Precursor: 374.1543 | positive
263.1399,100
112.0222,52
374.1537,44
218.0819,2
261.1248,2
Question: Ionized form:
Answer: [M+H]+
Question: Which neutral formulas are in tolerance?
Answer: C14H18F3N7O2 (-1.0 ppm), C19H23N3O3S (+2.7 ppm), C9H21F6N7S (-3.5 ppm), C18H22F3NO4 (-8.2 ppm), C11H21F6N3O4 (+9.1 ppm); 84 CHNOPSFCl formulas within 10 ppm
Question: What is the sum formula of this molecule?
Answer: C19H23N3O3S
Question: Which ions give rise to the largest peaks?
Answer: 263.1399 C14H19N2O3+, 112.0222 C5H6NS+
Question: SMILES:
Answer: Cc1ncsc1CN(C)CC1CCN(C(=O)c2cccc(C(=O)O)c2)C1
Question: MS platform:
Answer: Bruker timsTOF Pro 2
Question: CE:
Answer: 20 eV
Question: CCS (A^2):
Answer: 180.9
